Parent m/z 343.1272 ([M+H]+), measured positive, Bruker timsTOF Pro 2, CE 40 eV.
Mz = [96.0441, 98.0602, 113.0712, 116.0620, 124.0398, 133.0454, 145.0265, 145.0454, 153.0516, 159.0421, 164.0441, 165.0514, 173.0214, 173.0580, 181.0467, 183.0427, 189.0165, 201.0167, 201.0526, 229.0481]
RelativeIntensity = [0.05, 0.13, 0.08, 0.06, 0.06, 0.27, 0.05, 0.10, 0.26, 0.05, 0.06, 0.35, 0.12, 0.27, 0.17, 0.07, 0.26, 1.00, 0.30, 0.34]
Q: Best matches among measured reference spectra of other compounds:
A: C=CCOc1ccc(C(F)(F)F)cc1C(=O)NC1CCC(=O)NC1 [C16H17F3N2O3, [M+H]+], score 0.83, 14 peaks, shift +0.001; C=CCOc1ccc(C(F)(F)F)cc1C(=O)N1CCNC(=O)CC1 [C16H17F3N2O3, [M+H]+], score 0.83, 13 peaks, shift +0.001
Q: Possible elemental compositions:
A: C12H23ClN2O7 (+1.6 ppm), C16H17F3N2O3 (+2.3 ppm), C9H23ClN8S2 (+6.9 ppm); 76 CHNOPSFCl formulas within 10 ppm
Q: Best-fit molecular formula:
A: C16H17F3N2O3
Q: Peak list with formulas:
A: 229.0481 C11H8F3O2+, 201.0167 C9H4F3O2+, 165.0514 C10H7F2+
Q: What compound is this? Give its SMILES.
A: C=CCOc1ccc(C(F)(F)F)cc1C(=O)N1CCC(C(N)=O)C1
